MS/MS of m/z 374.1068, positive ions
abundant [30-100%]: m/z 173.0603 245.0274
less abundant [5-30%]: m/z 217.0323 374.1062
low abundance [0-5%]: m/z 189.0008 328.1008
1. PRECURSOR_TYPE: [M+H]+
2. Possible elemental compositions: C19H19NO5S (+3.0 ppm), C13H21F2NO7S (-3.1 ppm), C12H13F6N5O2 (+5.8 ppm), C14H23ClF2NO4P (-7.0 ppm), C9H20F4N3O6P (-8.2 ppm); 119 CHNOPSFCl formulas within 10 ppm
3. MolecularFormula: C19H19NO5S
4. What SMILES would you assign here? CC1(C(=O)O)CCN(C(=O)c2ccc(-c3ccc4c(c3)OCCO4)s2)C1
5. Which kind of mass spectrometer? Bruker timsTOF Pro 2
6. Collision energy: 20/40/60 eV combined
7. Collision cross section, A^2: 191.2
